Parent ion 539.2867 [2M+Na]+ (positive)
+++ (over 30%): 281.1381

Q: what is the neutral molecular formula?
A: C14H18N4O
Q: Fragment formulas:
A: 281.1381 C14H18N4NaO+
Q: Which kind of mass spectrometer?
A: Bruker timsTOF Pro 2
Q: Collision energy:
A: stepped 20/40/60 eV
Q: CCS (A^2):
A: 239.6
